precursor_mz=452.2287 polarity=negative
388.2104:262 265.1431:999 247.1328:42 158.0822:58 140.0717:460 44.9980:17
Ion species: [M+HCOO]-. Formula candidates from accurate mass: C22H33NO6 (-0.7 ppm), C21H28F3N5 (+2.0 ppm), C15H33N7O4S (-2.4 ppm); 23 CHNOPSFCl formulas within 5 ppm. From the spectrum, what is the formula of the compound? C22H33NO6. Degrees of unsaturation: 7. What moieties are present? ester, lactone, amide, alcohol. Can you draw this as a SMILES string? CC1(C)CCC(OC(=O)C(NC(C)=O)C(C)C)C2(C)C1CC=C1C(=O)OCC12O. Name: Berkedrimane B. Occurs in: Penicillium solitum. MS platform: Orbitrap ID-X. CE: 15% (normalized).
